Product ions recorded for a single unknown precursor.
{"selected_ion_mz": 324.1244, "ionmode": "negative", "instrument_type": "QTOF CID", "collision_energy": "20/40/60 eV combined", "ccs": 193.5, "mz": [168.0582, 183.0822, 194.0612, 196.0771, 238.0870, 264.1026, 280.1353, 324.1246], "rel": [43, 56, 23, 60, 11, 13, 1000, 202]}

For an [M-H]- ion, the uncharged species has mass 324.1244 + 1.0073 = 325.1317 Da.
Of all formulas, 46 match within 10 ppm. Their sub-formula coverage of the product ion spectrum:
C19H19NO4 +0.8 ppm, 100%
C12H25ClN3O3P -1.6 ppm, 100%
C13H20N5O3P +4.0 ppm, 100%
C12H16FN7O3 +5.6 ppm, 100%
Fragment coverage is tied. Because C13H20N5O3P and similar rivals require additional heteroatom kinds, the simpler C19H19NO4 is chosen (+0.8 ppm; RDBE 11).
So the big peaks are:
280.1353 C18H18NO2-, loss of carbon dioxide (CO2)
196.0771 C13H10NO-, loss of C6H8O3
183.0822 C13H11O-, loss of C6H7NO3
168.0582 C12H8O-, loss of C7H10NO3
Give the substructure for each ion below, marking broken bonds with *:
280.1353 *C1(C(=O)NCc2ccc(-c3cccc(OC)c3)cc2)CC1
196.0771 *NCc1ccc(-c2cccc(O*)c2)cc1
183.0822 *c1ccc(-c2cccc(OC)c2)cc1
168.0582 *Oc1cccc(-c2ccc(*)cc2)c1
It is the C19H19NO4 compound drawn as COc1cccc(-c2ccc(CNC(=O)C3(C(=O)O)CC3)cc2)c1.
